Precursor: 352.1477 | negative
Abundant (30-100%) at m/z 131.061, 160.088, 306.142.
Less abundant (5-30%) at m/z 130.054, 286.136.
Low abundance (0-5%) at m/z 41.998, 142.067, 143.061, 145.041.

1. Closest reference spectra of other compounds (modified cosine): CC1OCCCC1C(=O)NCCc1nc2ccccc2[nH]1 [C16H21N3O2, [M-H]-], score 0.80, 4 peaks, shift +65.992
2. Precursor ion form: [M+HCOO]-
3. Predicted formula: C16H19F2N3O
4. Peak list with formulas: 306.142 C16H18F2N3O-, 286.136 C16H17FN3O-, 160.088 C9H10N3-, 131.061 C8H7N2-, 130.054 C8H6N2-
5. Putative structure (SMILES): c1(CCNC(=O)C2CCCC(F)(F)C2)nc2ccccc2[nH]1
6. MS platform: Orbitrap ID-X, MSn scans merged into one pseudo-MS2
7. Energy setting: NCE 15/20/40/60 merged
